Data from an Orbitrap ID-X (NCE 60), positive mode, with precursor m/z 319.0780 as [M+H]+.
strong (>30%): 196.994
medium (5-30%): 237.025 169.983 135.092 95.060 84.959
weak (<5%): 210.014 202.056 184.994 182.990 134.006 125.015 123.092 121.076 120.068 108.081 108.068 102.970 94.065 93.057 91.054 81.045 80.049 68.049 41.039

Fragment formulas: 237.025 C11H10ClN2S+; 196.994 C8H6ClN2S+; 169.983 C7H5ClNS+; 135.092 C8H11N2+; 125.015 C7H6Cl+; 123.092 C7H11N2+; 108.081 C7H10N+; 95.060 C5H7N2+
Propose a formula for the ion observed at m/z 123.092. C7H11N2+
Substructure-indicative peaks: 125.015 = chlorobenzyl
Suggest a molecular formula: C15H15ClN4S
SMILES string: Cc1cnn(CC2CN(c3nc4c(Cl)cccc4s3)C2)c1
